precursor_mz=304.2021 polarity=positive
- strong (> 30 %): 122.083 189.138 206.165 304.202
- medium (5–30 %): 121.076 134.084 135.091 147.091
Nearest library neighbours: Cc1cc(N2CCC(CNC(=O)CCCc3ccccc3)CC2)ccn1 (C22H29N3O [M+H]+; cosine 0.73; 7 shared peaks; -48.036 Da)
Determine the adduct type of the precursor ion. [M+H]+
Candidate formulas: C17H25N3O2 (+0.5 ppm), C10H25N9S (-1.8 ppm), C14H26FN3O3 (-3.3 ppm), C12H25F4N3O (+4.8 ppm); 6 CHNOPSFCl formulas within 5 ppm
Which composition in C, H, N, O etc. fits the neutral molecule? C17H25N3O2
MS2 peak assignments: 206.165 C12H20N3+, 189.138 C12H17N2+, 122.083 C7H10N2+
Annotated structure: C1CC(C(=O)NCC2CCN(c3ccnc(C)c3)CC2)CO1
Instrument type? Orbitrap ID-X
Energy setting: NCE 60
